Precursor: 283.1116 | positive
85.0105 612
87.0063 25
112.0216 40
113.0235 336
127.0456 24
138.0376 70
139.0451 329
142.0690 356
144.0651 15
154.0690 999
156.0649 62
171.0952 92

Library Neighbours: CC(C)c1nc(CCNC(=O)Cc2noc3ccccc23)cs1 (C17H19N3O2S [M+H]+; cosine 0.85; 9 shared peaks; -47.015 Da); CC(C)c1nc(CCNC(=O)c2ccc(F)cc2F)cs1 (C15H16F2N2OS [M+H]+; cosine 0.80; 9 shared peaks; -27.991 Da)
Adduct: [M+H]+
Formula: C13H18N2O3S
Fragments: 171.0952 C8H15N2S+, 154.0690 C8H12NS+, 142.0690 C7H12NS+, 139.0451 C7H9NS+, 113.0235 C5H5O3+
Smiles: CC(C)c1nc(CCNC(=O)C2CC2C(=O)O)cs1
Instrument: Bruker timsTOF Pro 2
Collision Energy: 40 eV
Ccs: 167.7
